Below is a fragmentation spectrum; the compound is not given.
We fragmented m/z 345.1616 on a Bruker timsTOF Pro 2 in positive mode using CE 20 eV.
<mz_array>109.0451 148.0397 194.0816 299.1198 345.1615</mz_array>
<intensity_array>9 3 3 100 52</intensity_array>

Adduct [M+H]+ -> M = 345.1616 - 1.0073 = 344.1543 Da
Accurate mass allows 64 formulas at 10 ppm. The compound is C19H21FN2O3 (+2.0 ppm, 10 rings plus double bonds).
Here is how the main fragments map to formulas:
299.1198 C17H16FN2O2+, loss of ethanol (C2H6O)
109.0451 C7H6F+, loss of C12H16N2O3; fluorobenzyl
Which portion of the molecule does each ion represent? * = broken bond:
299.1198 *C(=O)c1[nH]c(C)c(C(=O)N2CC(c3cccc(F)c3)C2)c1C
109.0451 *C(*)c1cccc(F)c1
With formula C19H21FN2O3, the structure that explains the spectrum is CCOC(=O)c1[nH]c(C)c(C(=O)N2CC(c3cccc(F)c3)C2)c1C.
